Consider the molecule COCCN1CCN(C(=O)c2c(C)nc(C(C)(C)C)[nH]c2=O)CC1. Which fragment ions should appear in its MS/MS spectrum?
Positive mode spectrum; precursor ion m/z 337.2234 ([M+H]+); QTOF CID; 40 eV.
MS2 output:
[
84.081   147
113.108   45
125.108   343
145.134   153
192.113   20
193.098   1000
236.140   37
]
Ion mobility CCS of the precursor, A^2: 185.0
